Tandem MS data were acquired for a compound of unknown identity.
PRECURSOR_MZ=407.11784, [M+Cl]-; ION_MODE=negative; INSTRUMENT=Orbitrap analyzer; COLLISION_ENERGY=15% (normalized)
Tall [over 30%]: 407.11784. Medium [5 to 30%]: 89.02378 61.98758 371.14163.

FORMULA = C20H21FN2O4
SMILES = O(C)c1cc(OC)cc(C(=O)NCC2CC(=O)N(c3ccc(F)cc3)C2)c1
